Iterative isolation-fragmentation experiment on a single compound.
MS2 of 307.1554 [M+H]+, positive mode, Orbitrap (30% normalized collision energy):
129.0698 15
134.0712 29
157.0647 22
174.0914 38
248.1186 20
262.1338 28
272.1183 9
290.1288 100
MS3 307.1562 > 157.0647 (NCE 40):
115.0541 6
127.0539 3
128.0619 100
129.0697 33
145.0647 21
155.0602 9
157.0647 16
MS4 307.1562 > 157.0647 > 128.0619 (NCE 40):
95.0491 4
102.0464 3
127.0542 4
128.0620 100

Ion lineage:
C18H19N4O+ -(C7H10N4)-> C11H9O+ -(CHO)-> C10H8+
Formula	C18H18N4O
Smiles	Cc1cc(NC2CCC(=O)NC2c2ccccc2)ncc1C#N
